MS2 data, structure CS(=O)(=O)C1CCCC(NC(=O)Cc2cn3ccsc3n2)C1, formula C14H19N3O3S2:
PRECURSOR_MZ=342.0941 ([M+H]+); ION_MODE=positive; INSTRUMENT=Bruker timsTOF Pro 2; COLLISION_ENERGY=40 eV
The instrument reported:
<m_z>342.095 262.102 182.039 178.090 165.012 164.028 139.013 137.017 111.002 81.070 81.000 79.054</m_z>
<ab>0.04 0.04 0.07 0.05 0.25 0.20 0.06 1.00 0.03 0.12 0.04 0.02</ab>
<ion>"C14H20N3O3S2+" "C13H16N3OS+" "C7H8N3OS+" "C7H16NO2S+" "C7H5N2OS+" "C7H6N3S+" "" "C6H5N2S+" "" "C6H9+" "CH5O2S+" "C6H7+"</ion>
